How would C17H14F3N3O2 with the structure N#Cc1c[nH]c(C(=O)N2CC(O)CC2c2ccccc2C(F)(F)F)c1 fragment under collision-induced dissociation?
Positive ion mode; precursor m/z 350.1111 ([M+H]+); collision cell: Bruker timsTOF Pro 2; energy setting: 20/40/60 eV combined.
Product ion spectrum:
+++ [> 30 %]: 119.0244 / 192.0824 / 212.0888 / 330.1054
++ [5–30 %]: 91.0293 / 127.0545 / 135.0508 / 144.0811 / 147.0607 / 154.0656 / 172.0765 / 174.0719 / 194.0785 / 214.0837 / 350.1109
+ [≤ 5 %]: 115.0543 / 117.0697 / 130.0658 / 148.0597 / 177.0515
CCS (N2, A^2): 178.0
